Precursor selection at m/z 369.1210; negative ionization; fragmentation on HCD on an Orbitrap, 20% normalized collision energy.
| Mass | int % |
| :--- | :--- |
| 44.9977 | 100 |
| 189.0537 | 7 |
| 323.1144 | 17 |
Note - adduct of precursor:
[M+HCOO]-
Q: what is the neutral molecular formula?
C17H16N4O3
Observed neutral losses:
CH2O2 (formic acid from the adduct) to 323.1144
Does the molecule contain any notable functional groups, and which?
amide, benzene ring, furan, pyrazole
Write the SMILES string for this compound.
Cn1cc(C(=O)NCc2ccc(C(N)=O)cc2)c(-c2ccoc2)n1
